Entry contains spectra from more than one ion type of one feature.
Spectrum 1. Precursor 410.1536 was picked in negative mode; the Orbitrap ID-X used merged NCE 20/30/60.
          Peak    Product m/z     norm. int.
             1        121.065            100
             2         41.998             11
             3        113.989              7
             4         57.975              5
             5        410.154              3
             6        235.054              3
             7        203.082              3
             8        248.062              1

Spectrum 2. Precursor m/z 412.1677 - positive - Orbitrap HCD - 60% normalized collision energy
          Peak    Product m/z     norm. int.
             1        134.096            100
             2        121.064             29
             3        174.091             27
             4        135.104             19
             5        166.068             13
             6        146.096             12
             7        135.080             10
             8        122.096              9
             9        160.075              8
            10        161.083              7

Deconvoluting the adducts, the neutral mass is 411.1609 from 410.1536 as [M-H]-, 411.1604 from 412.1677 as [M+H]+.
FORMULA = C22H25N3O3S
FRAGMENTS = from the [M+H]+ precursor, 174.091 C11H12NO+; 166.068 C9H12NS+; 135.104 C9H13N+; 134.096 C9H12N+; 121.064 C8H9O+
SMILES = Cc1cc(C)c(NC(=O)CSc2nnc(COc3c(C)cccc3C)o2)c(C)c1
